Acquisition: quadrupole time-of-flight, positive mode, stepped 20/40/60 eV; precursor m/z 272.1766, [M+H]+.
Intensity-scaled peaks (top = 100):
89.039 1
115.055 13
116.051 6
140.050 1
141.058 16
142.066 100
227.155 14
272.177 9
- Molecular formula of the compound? C16H21N3O
- Structure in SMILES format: CC(C)C(C)(NCc1ccc2ncccc2c1)C(N)=O
